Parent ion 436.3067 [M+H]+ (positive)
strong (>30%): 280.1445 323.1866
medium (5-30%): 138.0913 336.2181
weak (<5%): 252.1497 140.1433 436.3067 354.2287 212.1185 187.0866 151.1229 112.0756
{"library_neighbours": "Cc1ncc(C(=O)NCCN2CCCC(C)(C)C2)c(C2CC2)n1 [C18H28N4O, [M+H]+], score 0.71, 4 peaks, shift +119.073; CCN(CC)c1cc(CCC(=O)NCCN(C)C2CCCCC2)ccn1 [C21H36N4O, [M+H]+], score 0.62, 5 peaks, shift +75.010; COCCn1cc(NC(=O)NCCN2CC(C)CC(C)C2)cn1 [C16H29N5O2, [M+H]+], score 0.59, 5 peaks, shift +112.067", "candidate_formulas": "C26H45NS2 (+0.2 ppm), C18H38F5N5O (-0.5 ppm), C26H37N5O (-0.9 ppm), C23H43F2NO2S (+2.7 ppm), C24H42N3O2P (-4.7 ppm); 14 CHNOPSFCl formulas within 5 ppm", "formula": "C26H37N5O", "fragments": "336.2181 C20H26N5+, 323.1866 C19H23N4O+, 280.1445 C17H18N3O+, 252.1497 C16H18N3+, 138.0913 C8H12NO+", "smiles": "Cc1ccc(-c2ccc(N3CCCC(C(=O)NCCN(C)C4CCCCC4)C3)nn2)cc1", "instrument": "Orbitrap ID-X", "collision_energy": "NCE 45%"}
